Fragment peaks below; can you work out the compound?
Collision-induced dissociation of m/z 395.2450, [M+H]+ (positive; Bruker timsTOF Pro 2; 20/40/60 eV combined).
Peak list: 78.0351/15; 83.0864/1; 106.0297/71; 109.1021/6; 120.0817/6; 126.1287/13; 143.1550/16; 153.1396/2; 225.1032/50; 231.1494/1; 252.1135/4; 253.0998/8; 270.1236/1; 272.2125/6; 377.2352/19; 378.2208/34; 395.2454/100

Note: [M+H]+ assumed; M = 395.2450 - 1.0073 = 394.2377 Da.
At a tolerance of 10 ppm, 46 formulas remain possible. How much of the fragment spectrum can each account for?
C20H31FN4O3 -0.7 ppm, 78%
C21H35N2O3P -2.0 ppm, 78%
C23H30N4O2 +2.1 ppm, 100%
C22H35ClN2O2 -2.5 ppm, 76%
C16H27FN10O +6.1 ppm, 77%
Highest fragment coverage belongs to C23H30N4O2, which deviates by +2.1 ppm and has RDBE 11.
Explained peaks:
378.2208 C23H28N3O2+, loss of ammonia (H3N)
377.2352 C23H29N4O+, loss of water (H2O)
225.1032 C14H13N2O+, loss of C9H18N2O
143.1550 C8H19N2+, loss of C15H12N2O2
106.0297 C6H4NO+, loss of C17H27N3O
Suggested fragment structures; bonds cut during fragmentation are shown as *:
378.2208 *CC(NC(=O)C(Cc1ccccc1)NC(=O)c1cccnc1)C1CCCCC1
225.1032 *C(Cc1ccccc1)NC(=O)c1cccnc1
143.1550 *NC(CN)C1CCCCC1
106.0297 *C(=O)c1cccnc1
Match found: C23H30N4O2 / c1ccc(C(=O)NC(Cc2ccccc2)C(=O)NC(CN)C2CCCCC2)cn1
